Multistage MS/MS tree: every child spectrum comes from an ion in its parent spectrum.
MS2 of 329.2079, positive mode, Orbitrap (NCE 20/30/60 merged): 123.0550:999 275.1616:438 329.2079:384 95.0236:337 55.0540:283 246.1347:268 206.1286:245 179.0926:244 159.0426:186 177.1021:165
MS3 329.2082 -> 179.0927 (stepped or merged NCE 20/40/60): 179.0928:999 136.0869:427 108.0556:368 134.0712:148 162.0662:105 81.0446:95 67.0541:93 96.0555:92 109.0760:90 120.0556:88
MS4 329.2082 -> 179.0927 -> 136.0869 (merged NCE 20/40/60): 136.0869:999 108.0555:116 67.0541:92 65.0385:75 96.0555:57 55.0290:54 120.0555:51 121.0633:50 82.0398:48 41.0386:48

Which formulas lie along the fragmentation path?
C17H25N6O+ -(C9H14N2)-> C8H11N4O+ -(CHNO)-> C7H10N3+
ADDUCT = [M+H]+
FORMULA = C17H24N6O
SMILES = c1cc(C(=O)N2CCCCC2c2nncn2CC2CC2)n(CC)n1
NAME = 2-[4-(CYCLOPROPYLMETHYL)-4H-1,2,4-TRIAZOL-3-YL]-1-(1-ETHYL-1H-PYRAZOLE-5-CARBONYL)PIPERIDINE
